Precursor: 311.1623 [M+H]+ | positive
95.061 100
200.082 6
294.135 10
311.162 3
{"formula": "C16H18N6O", "precursor_ion": "C16H19N6O+", "fragments": "294.135 C16H16N5O+, 200.082 C11H10N3O+, 95.061 C5H7N2+", "neutral_losses": "H3N (ammonia) to 294.135", "groups": "amide, aniline nitrogen, benzene ring, pyrazole", "smiles": "Cc1cnn(-c2ccc(C(N)=O)cc2NCc2ccnn2C)c1", "instrument": "Bruker timsTOF Pro 2", "collision_energy": "20 eV", "ccs": "174.4"}
